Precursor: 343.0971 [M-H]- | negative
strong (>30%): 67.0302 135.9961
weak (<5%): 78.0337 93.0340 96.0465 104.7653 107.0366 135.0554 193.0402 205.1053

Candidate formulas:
C10H16F4N6OS (+0.4 ppm), C20H18F2OS (-0.8 ppm), C17H17ClN4O2 (+1.1 ppm), C12H22F2N2O3S2 (+1.1 ppm), C16H18F2O6 (-8.0 ppm); 90 CHNOPSFCl formulas within 10 ppm
What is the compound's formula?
C17H17ClN4O2
Main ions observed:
135.9961 C7H3ClN-, 96.0465 C5H6NO-, 67.0302 C3H3N2-
Propose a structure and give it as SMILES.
N#Cc1ccc(C(=O)NC2CC(Cn3ccnc3)CC2O)cc1Cl
MS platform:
Bruker timsTOF Pro 2
Collision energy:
60 eV
CCS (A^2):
184.6
